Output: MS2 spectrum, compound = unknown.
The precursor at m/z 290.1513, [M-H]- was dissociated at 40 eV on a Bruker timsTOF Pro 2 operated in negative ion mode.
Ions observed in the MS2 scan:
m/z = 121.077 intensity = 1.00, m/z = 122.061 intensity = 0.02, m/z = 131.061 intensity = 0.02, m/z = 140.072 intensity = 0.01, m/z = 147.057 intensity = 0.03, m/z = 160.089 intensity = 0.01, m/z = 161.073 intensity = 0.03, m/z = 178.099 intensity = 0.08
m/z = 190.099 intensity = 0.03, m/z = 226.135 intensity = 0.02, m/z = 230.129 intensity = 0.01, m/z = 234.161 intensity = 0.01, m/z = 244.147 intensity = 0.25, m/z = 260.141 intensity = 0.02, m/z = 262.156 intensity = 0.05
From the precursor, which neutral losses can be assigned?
CO (carbon monoxide) to 262.156
Which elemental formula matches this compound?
C15H21N3O3
Detected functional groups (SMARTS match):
amide; lactam; alcohol; pyridine
What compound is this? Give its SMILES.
Cc1ccc(NC(=O)CN2CCCCC(O)C2=O)c(C)n1
Molecule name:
N-(2,6-dimethylpyridin-3-yl)-2-(3-hydroxy-2-oxoazepan-1-yl)acetamide
